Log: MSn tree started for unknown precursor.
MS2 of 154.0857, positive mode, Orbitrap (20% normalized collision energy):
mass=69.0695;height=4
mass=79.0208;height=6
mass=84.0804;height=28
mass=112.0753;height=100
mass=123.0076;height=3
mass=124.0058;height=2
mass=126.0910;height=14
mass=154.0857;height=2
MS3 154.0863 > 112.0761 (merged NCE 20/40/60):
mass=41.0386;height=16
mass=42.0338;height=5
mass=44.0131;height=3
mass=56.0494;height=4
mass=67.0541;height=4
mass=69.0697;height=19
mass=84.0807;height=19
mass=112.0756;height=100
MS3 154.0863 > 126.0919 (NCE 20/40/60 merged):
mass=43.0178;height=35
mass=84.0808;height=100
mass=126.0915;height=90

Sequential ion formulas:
C8H12NO2+ -(C2H2O)-> C6H10NO+
C8H12NO2+ -(CO)-> C7H12NO+
1. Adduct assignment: [M+H-H2O]+
2. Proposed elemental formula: C8H13NO3
3. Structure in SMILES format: C(C)(=O)N1CCCC(C(=O)O)C1
